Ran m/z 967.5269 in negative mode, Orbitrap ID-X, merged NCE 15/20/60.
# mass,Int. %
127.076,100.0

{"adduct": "[M+HCOO]-", "formula": "C49H78O16", "precursor_ion": "C50H79O18-", "class": "Steroids and steroid derivatives", "np_class": "Terpenoids; Steroids", "smiles": "COC1CC(OC2C(C)OC(OC3C(C)OC(OC4CCC5(C)C(=CCC6(O)C5CC(OC(=O)C=C(C)C(C)C)C5(C)C(O)(C(C)=O)CCC65O)C4)CC3OC)CC2OC)OC(C)C1O", "name": "Qingyangshengenin B", "main_genus": "Cynanchum"}
